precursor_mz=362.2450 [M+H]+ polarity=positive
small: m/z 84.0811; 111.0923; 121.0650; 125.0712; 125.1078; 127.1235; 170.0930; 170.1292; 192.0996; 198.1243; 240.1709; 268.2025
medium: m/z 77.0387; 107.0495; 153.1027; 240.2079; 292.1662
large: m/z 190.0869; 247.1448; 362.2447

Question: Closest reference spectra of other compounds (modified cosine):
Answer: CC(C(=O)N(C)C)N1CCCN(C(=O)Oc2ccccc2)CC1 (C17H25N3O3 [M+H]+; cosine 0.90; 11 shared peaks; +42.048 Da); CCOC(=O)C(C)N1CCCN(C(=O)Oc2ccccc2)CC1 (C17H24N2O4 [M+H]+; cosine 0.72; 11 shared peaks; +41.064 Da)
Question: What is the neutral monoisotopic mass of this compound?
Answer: 361.2365
Question: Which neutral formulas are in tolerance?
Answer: C17H32FN3O4 (+0.1 ppm), C18H36NO4P (-1.3 ppm), C20H31N3O3 (+3.3 ppm), C18H28FN7 (-3.6 ppm), C12H30F3N7O2 (-9.9 ppm); 20 CHNOPSFCl formulas within 10 ppm
Question: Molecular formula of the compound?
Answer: C20H31N3O3
Question: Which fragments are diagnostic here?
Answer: 77.0387 = phenyl
Question: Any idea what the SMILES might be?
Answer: CC(C(=O)NC(C)(C)CC)N1CCCN(C(=O)Oc2ccccc2)CC1
Question: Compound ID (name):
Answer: phenyl 4-{1-[(2-methylbutan-2-yl)carbamoyl]ethyl}-1,4-diazepane-1-carboxylate
Question: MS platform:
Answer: Bruker timsTOF Pro 2
Question: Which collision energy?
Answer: stepped 20/40/60 eV
Question: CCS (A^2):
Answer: 193.6
